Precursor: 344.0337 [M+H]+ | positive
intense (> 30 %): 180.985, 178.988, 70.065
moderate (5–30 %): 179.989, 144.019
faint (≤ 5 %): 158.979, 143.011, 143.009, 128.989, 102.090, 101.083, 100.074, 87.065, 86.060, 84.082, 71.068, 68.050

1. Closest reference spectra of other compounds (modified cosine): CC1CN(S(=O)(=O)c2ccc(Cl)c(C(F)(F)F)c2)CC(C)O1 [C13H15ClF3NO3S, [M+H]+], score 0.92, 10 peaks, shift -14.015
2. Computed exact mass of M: 343.0257
3. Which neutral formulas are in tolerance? C13H3F2N7O3 (-0.3 ppm), C12H13ClF3NO3S (+2.2 ppm), C21H4F3NO (+5.6 ppm); 114 CHNOPSFCl formulas within 10 ppm
4. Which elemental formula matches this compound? C12H13ClF3NO3S
5. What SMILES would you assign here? CC1CN(S(=O)(=O)c2ccc(Cl)c(C(F)(F)F)c2)CCO1
6. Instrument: Bruker timsTOF Pro 2
7. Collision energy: 60 eV
8. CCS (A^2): 167.2
